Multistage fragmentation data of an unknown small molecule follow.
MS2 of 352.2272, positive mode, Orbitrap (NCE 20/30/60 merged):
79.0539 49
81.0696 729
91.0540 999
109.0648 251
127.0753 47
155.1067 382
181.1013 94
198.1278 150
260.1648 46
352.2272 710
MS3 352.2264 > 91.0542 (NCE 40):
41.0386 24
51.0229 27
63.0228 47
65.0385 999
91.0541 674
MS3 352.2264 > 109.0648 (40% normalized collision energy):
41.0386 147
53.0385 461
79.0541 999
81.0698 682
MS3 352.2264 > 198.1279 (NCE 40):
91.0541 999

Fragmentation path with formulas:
C23H30NO2+ -(C16H23NO2)-> C7H7+
C23H30NO2+ -(C16H21NO)-> C7H9O+
C23H30NO2+ -(C9H14O2)-> C14H16N+
ADDUCT: [M+H]+
FORMULA: C23H29NO2
SMILES: CCOC(=O)C1CCC(N(Cc2ccccc2)Cc2ccccc2)CC1
